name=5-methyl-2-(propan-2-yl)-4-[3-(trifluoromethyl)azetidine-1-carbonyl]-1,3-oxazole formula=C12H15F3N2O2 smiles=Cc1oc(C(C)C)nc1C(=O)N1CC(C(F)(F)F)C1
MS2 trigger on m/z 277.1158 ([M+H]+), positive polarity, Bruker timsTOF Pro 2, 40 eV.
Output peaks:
68.013 11 C3H2NO+
69.033 2 C4H5O+
82.065 75 C5H8N+
85.029 3
96.081 9 C6H10N+
110.024 34 C5H4NO2+
110.061 25 C6H8NO+
124.076 36 C7H10NO+
152.071 100 C8H10NO2+
CCS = 159.2
